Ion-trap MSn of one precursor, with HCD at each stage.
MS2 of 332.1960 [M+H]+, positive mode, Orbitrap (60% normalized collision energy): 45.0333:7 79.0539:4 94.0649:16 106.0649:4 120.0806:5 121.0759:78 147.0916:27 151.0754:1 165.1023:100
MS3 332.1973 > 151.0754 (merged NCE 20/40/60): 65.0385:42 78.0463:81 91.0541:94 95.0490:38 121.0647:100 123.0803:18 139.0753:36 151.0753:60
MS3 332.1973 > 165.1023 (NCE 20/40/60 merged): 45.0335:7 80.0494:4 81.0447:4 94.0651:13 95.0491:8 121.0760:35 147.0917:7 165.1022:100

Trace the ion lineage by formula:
C18H26N3O3+ -(C9H15N3O)-> C9H11O2+
C18H26N3O3+ -(C9H13NO2)-> C9H13N2O+
- Molecular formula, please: C18H25N3O3
- In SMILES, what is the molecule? COc1ccc(OC)c(CNC2CCCc3c2cnn3CCO)c1
